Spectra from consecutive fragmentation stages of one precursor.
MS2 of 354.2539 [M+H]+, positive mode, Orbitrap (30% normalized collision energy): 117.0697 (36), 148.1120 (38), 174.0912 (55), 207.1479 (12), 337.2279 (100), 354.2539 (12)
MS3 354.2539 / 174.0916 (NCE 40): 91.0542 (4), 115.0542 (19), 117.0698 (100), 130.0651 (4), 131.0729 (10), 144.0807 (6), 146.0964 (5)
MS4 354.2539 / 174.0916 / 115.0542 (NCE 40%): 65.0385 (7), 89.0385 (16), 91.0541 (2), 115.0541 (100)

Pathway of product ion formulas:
C22H32N3O+, minus C11H20N2 gives C11H12NO+, minus C2H5NO gives C9H7+
Question: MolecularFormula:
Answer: C22H31N3O
Question: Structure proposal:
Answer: CN(C(=O)NCC1(N)C2CC3CC(C2)CC1C3)C1Cc2ccccc2C1
Question: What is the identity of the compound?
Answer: 1-[(2-aminoadamantan-2-yl)methyl]-3-(2,3-dihydro-1H-inden-2-yl)-3-methylurea
